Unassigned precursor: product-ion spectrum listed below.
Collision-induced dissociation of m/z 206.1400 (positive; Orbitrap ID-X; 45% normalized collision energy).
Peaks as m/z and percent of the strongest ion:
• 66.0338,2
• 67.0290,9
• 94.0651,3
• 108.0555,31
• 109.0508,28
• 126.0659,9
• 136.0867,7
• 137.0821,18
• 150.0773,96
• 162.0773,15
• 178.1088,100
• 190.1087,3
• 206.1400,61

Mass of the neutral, [M+H]+ basis: 206.1400 - 1.0073 = 205.1327 Da
No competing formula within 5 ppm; C10H15N5 fits at -0.1 ppm with RDBE 6.
Taking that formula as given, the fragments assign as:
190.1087 C9H12N5+, loss of CH4
178.1088 C8H12N5+, loss of ethylene (C2H4)
162.0773 C7H8N5+, loss of C3H8
150.0773 C6H8N5+, loss of C4H8
How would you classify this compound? Organoheterocyclic compounds > Triazolopyrimidines
Thus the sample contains trapidil (C10H15N5), drawn as CCN(CC)c1cc(C)nc2ncnn12.
